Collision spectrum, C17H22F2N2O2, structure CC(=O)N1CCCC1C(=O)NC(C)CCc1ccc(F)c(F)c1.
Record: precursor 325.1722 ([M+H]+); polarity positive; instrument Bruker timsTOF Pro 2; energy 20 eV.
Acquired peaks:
No. Mass Intensity
1 112.0762 100
2 140.0711 64
3 70.0652 16
4 325.1725 7
5 283.1617 6
Ion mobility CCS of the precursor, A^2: 168.9
